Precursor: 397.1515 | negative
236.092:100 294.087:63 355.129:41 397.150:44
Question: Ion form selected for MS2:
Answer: [M-H]-
Question: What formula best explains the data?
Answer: C20H22N4O5
Question: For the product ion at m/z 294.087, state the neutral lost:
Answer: C4H9NO2
Question: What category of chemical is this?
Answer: Phenylpropanoids and polyketides / Depsides and depsidones
Question: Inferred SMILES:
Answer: c1cc(C(=O)Oc2ccc(CC(=O)OCC(=O)N(C)C)cc2)ccc1N=C(N)N
Question: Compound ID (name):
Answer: Camostat Mesilate
Question: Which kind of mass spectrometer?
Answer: Orbitrap ID-X
Question: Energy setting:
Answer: 20% (normalized)
